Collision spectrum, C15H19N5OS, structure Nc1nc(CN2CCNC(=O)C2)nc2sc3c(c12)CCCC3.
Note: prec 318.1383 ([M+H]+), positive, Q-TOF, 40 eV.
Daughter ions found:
85.0773=44 | 160.0222=47 | 191.0643=49 | 201.0490=63 | 206.0751=171 | 218.0752=999 | 220.0908=65 | 233.0865=116 | 247.1020=195 | 259.1020=43 | 261.1177=112 | 290.1443=40
